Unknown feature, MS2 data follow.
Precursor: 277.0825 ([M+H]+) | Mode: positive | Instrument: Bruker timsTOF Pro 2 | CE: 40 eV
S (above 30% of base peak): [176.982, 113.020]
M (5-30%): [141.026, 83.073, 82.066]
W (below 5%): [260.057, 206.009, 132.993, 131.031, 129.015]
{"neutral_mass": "276.0744", "precursor_ion": "C11H15F2N2O2S+", "fragments": "176.982 C6H3F2O2S+, 113.020 C6H3F2+, 83.073 C5H9N+, 82.066 C5H8N+", "formula": "C11H14F2N2O2S", "rdbe": "5", "groups": "primary amine; sulfonamide; benzene ring; pyrrolidine; aryl fluoride", "name": "1-[1-(3,4-difluorobenzenesulfonyl)pyrrolidin-3-yl]methanamine", "smiles": "NCC1CCN(S(=O)(=O)c2ccc(F)c(F)c2)C1"}
